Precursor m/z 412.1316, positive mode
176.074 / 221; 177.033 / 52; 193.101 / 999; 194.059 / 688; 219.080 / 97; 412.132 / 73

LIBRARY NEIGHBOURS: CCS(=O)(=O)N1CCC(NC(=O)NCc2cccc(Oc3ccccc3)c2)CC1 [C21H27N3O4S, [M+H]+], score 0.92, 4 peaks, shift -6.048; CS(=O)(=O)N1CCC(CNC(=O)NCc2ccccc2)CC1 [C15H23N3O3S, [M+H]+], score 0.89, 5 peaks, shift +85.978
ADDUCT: [M+H]+
FORMULA: C16H21F4N3O3S
FRAGMENTS: 194.059 C8H8F4N+; 193.101 C7H17N2O2S+; 176.074 C7H14NO2S+
SMILES: CCS(=O)(=O)N1CCC(NC(=O)NCc2ccc(F)cc2C(F)(F)F)CC1
INSTRUMENT: Orbitrap ID-X
COLLISION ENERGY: NCE 15%
